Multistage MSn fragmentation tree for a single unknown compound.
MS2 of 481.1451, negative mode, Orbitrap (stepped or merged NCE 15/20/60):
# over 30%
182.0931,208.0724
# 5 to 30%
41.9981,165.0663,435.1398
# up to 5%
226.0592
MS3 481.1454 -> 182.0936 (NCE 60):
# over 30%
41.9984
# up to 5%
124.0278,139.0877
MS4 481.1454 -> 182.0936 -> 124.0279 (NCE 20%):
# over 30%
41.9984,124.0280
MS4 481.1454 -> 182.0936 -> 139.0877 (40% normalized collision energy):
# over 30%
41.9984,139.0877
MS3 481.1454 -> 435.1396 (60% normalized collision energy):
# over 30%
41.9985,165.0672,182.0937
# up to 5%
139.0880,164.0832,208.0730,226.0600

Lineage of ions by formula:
C20H20F3N6O5- -(C12H8F3N3O3)-> C8H12N3O2- -(C3H8N)-> C5H4N2O2-
C20H20F3N6O5- -(C12H8F3N3O3)-> C8H12N3O2- -(CHNO)-> C7H11N2O-
C20H20F3N6O5- -(CH2O2)-> C19H18F3N6O3-
Q: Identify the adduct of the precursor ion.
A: [M+HCOO]-
Q: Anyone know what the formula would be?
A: C19H19F3N6O3
Q: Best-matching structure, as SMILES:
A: O=C(NCC1CCCC12NC(=O)NC2=O)Nc1ccn(-c2cccc(C(F)(F)F)c2)n1
